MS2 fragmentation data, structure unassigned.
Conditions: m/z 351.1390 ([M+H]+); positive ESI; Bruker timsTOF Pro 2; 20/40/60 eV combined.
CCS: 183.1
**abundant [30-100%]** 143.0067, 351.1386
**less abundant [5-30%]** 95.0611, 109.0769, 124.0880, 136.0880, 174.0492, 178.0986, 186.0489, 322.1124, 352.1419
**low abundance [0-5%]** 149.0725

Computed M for [M+H]+: 351.1390 - 1.0073 = 350.1317
Formula: C17H20ClFN4O, +2.2 ppm, RDBE 9 (one of 82 candidates at 10 ppm).
Proposed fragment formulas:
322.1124 C16H18ClFN3O+, loss of CH3N
186.0489 C9H10ClFN+, loss of C8H11N3O
174.0492 C8H10ClFN+, loss of C9H11N3O
143.0067 C7H5ClF+, loss of C10H16N4O
Each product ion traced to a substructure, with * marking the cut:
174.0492 *N(C)Cc1c(F)cccc1Cl
143.0067 *Cc1c(F)cccc1Cl
Our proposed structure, CN(Cc1c(F)cccc1Cl)C(=O)C1CNCC1c1cnn(C)c1, matches the formula C17H20ClFN4O.
